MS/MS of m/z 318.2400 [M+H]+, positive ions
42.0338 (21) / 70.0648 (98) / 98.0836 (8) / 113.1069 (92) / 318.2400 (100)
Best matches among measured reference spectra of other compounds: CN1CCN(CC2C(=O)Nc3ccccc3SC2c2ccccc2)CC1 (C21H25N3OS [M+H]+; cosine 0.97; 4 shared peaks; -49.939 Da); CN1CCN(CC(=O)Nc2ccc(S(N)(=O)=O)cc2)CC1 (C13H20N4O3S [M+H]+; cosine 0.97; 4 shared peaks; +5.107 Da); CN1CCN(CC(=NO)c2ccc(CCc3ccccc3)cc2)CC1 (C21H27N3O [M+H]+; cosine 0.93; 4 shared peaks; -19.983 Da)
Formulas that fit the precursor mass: C16H27N7 (-0.2 ppm), C18H30F3N (-1.0 ppm), C13H28FN7O (-3.8 ppm); 4 CHNOPSFCl formulas within 5 ppm
Determine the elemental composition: C16H27N7
Give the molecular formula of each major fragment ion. 113.1069 C6H13N2+, 70.0648 C4H8N+, 42.0338 C2H4N+
Putative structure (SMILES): CCN(CC)c1cc(C)nc2nc(CN3CCN(C)CC3)nn12
Putative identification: N,N-DIETHYL-5-METHYL-2-[(4-METHYLPIPERAZIN-1-YL)METHYL]-[1,2,4]TRIAZOLO[1,5-A]PYRIMIDIN-7-AMINE
Instrument: Orbitrap ID-X, MSn scans merged into one pseudo-MS2
Collision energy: merged NCE 20/30/40/60
